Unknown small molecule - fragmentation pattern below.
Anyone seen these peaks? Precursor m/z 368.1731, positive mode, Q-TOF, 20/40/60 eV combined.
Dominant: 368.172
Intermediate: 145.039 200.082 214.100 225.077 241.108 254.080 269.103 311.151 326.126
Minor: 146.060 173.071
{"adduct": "[M+H]+", "neutral_mass": "367.1644", "precursor_ion": "C19H22N5O3+", "fragments": "326.126 C16H16N5O3+", "neutral_losses": "C3H6 (propene) to 326.126", "formula": "C19H21N5O3", "rdbe": "12", "groups": "benzene ring; imidazole; pyrimidine", "smiles": "Cc1cn2c3c(=O)n(C)c(=O)n(C)c3nc2n1-c1cccc(OC(C)C)c1"}
